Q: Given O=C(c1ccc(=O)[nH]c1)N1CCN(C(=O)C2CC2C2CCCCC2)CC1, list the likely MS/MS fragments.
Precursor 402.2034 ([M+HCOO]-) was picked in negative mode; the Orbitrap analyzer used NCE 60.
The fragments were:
Strong (30-100%): [206.0928 / 356.1976]
Medium (5-30%): [41.9981 / 94.0293 / 163.0507 / 177.0664 / 204.0772]
Weak (0-5%): [93.0216 / 120.0450 / 121.0165 / 136.0400 / 149.0351 / 161.0351 / 166.1232 / 167.1071 / 192.1388]
